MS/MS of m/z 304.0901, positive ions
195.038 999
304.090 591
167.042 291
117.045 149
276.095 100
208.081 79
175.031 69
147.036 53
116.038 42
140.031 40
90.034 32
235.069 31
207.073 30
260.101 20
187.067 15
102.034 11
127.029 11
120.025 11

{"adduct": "[M+H-NH3]+", "formula": "C15H14F2N4O2", "precursor_ion": "C15H12F2N3O2+", "neutral_losses": "CO (carbon monoxide) to 276.095", "smiles": "NC(=O)C12CC(CN1C(=O)c1ccc3[nH]c(C(F)F)nc3c1)C2", "instrument": "Bruker timsTOF Pro 2", "collision_energy": "stepped 20/40/60 eV", "ccs": "167.3"}
